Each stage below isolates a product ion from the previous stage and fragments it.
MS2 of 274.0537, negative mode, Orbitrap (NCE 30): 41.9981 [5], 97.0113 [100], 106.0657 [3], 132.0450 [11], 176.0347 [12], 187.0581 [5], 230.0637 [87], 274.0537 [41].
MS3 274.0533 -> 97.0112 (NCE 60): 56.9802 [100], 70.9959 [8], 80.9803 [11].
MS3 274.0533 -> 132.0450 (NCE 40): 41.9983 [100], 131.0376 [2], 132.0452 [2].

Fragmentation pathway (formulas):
C14H12NO3S- -(C9H7NO3)-> C5H5S-
C14H12NO3S- -(C6H6O2S)-> C8H6NO-
1. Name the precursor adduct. [M-H]-
2. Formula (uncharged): C14H13NO3S
3. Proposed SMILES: Cc1cc(NC(=O)c2cscc2C)ccc1C(=O)O
